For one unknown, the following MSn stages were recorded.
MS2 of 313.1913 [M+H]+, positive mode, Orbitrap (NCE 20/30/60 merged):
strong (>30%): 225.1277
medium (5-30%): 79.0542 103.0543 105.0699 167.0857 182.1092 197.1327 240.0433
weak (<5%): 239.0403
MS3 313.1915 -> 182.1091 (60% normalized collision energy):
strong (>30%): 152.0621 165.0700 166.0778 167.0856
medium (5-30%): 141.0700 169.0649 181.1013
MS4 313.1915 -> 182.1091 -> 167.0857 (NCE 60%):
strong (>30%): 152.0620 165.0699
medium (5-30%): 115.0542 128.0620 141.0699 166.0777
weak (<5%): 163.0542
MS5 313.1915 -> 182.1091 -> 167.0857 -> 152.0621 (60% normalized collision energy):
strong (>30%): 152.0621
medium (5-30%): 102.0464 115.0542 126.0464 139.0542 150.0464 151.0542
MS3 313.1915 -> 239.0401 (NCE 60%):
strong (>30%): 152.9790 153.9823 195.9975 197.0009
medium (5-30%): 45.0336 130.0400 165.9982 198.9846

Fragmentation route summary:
C19H25N2O2+ -(C5H11N2O2)-> C14H14+ -(CH3)-> C13H11+ -(CH3)-> C12H8+
Which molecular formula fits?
C19H24N2O2
Elucidated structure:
Cc1cc(C)cc(Oc2ccc(CNC(=O)C(C)N)cc2C)c1
